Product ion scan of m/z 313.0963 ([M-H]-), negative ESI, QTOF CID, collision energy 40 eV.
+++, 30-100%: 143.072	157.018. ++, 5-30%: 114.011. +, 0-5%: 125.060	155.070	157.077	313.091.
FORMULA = C14H19ClN2O4
SMILES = c1c(Cl)cn(C)c1C(=O)NCC(C(=O)O)C1CCOCC1
